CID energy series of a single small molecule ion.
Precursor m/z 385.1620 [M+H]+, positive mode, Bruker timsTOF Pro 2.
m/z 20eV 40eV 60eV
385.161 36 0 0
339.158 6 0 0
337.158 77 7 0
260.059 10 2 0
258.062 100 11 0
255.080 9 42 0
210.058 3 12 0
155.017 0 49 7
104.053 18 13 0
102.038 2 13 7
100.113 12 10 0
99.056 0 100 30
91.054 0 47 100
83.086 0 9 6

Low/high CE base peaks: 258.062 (C11H16NO2S2+) / 91.054 (C7H7+).
1. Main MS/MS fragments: 337.158 C17H25N2O3S+, 258.062 C11H16NO2S2+, 255.080 C11H15N2O3S+, 210.058 C10H12NO2S+, 155.017 C7H7O2S+, 104.053 C4H10NS+, 102.038 C4H8NS+, 100.113 C6H14N+
2. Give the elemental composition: C18H28N2O3S2
3. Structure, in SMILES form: CSCCC(NS(=O)(=O)c1ccc(C)cc1)C(=O)NC1CCCCC1
